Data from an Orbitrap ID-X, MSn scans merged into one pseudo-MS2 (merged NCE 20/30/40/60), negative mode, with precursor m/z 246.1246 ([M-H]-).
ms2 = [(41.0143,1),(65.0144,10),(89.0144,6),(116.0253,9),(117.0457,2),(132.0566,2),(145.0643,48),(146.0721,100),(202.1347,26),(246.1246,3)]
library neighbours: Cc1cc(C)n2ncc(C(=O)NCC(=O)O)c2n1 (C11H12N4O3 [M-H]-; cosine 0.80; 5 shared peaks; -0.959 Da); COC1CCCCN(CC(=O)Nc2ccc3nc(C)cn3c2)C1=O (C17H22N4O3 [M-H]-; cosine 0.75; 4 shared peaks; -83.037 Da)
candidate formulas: C13H17N3O2 (-0.8 ppm), C8H18ClN7 (+2.7 ppm), C8H17F4N3O (+4.5 ppm)
formula: C13H17N3O2
fragments: 202.1347 C12H16N3-; 146.0721 C8H8N3-; 145.0643 C8H7N3-
smiles: n1c(C)c2c(C(=O)O)cc(C)nc2n1C(C)(C)C
name: 1-tert-butyl-3,6-dimethyl-1H-pyrazolo[3,4-b]pyridine-4-carboxylic acid
